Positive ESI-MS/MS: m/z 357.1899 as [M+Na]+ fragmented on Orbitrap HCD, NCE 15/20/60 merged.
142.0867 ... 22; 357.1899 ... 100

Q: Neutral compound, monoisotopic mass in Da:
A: 334.2005
Q: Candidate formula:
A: C17H26N4O3
Q: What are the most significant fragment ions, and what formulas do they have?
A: 142.0867 C7H12NO2+
Q: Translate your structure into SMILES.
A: O=C1CCOCCN1CCN1CCCC(COc2ncccn2)C1
